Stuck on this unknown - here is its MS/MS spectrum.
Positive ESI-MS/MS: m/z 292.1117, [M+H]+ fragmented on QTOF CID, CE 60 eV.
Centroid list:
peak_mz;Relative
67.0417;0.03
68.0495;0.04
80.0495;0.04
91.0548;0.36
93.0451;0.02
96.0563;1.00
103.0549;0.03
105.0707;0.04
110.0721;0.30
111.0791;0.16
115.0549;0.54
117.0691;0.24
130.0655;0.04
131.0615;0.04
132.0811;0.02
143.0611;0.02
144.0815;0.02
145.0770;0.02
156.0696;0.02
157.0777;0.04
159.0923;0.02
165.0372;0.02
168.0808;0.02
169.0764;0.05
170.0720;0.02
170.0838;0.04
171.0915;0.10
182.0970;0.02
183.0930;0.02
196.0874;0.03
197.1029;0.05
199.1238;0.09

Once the [M+H]+ adduct is accounted for, M = 292.1117 - 1.0073 = 291.1044 Da.
Elemental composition C14H17N3O2S (+0.9 ppm, RDBE 8), picked from 35 formulas within 10 ppm.
Candidate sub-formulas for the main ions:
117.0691 C9H9+, loss of C5H9N3O2S
115.0549 C9H7+, loss of C5H11N3O2S
110.0721 C5H8N3+, loss of C9H10O2S
96.0563 C4H6N3+, loss of C10H12O2S
91.0548 C7H7+, loss of C7H11N3O2S; benzyl/tropylium
Compound: N-(3-ethyl-1H-pyrazol-5-yl)-2,3-dihydro-1H-indene-5-sulfonamide. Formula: C14H17N3O2S. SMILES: c12ccc(S(=O)(=O)Nc3cc(CC)n[nH]3)cc1CCC2.
